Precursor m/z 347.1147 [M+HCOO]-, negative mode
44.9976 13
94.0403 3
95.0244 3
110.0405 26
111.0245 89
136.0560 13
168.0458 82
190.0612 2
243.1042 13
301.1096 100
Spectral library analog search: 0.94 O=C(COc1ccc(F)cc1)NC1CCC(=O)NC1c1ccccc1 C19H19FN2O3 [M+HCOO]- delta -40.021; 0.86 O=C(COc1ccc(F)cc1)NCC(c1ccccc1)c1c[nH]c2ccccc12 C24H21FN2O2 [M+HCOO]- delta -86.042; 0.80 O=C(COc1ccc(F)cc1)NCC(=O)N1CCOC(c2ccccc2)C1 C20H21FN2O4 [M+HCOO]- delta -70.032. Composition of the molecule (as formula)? C15H15FN4O2. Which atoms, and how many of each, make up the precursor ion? C16H16FN4O4-. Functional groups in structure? amide, benzene ring, aryl fluoride. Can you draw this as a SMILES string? O=C(COc1ccc(F)cc1)NC1CN(c2cnccn2)C1. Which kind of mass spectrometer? Orbitrap ID-X. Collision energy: merged NCE 15/20/60.
